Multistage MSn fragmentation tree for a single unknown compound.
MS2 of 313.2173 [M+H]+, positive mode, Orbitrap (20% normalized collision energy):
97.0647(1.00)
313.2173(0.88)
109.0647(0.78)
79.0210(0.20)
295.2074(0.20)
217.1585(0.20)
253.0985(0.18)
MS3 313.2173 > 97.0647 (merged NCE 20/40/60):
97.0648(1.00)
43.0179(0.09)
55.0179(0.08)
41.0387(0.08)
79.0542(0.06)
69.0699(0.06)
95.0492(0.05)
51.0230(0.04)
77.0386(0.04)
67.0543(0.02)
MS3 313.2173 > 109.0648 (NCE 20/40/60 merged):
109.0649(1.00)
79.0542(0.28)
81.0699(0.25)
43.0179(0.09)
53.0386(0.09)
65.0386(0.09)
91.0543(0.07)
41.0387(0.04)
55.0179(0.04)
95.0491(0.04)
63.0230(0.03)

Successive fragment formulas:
C21H29O2+ -(C15H20O)-> C6H9O+
C21H29O2+ -(C14H20O)-> C7H9O+
Empirical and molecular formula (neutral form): C21H28O2. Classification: Oxosteroids. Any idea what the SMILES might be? CC(=O)C1=CCC2C3CCC4=CC(=O)CCC4(C)C3CCC12C. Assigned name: 16-Dehydroprogesterone.
